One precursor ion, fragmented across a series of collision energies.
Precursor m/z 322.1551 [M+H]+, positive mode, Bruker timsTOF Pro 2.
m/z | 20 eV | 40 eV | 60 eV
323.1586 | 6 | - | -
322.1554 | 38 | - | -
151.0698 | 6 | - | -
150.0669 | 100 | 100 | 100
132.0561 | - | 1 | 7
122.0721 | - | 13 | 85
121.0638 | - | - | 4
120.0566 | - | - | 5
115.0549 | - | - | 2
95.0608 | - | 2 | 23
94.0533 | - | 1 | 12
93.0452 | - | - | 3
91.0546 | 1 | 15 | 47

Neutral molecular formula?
C19H19N3O2
Structure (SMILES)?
O=C1CN(C(=O)CC2CC(c3ccccc3)C2)c2ccncc2N1
Library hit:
1-[2-(3-phenylcyclobutyl)acetyl]-1H,2H,3H,4H-pyrido[3,4-b]pyrazin-3-one
